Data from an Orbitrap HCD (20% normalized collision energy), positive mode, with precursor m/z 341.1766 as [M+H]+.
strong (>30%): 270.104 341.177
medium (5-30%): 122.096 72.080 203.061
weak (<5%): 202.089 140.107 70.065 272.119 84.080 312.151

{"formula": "C19H21FN4O", "precursor_ion": "C19H22FN4O+", "fragments": "270.104 C15H13FN3O+, 203.061 C11H8FN2O+, 122.096 C8H12N+, 72.080 C4H10N+", "diagnostic_ions": "70.065 = pyrrolinium (proline/pyrrolidine immonium)", "rdbe": "11", "smiles": "Cn1nc(-c2ccc(F)cc2)cc1C(=O)NCC#CCN1CCCC1"}
